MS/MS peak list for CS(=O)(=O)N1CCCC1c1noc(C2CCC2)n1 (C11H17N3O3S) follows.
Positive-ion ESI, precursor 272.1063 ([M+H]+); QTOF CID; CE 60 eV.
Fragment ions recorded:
#peak_mz|relative abundance (%)|Annotation
70.066|100|C4H8N+
78.986|11|CH3O2S+
68.051|8|C4H6N+
148.044|4|C5H10NO2S+
84.082|4|
82.066|3|
